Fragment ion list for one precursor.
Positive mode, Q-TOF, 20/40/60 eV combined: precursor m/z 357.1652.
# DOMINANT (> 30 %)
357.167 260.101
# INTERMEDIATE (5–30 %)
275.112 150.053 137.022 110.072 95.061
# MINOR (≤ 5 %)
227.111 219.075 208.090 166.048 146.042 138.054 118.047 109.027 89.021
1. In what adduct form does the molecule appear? [M+H]+
2. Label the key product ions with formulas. 260.101 C11H13F3N3O+; 150.053 C6H7F3N+; 109.027 C4H4F3+
3. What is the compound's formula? C15H19F3N6O
4. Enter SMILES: CCc1nc(CN2CCC(c3nc(C4CC4)no3)(C(F)(F)F)C2)n[nH]1
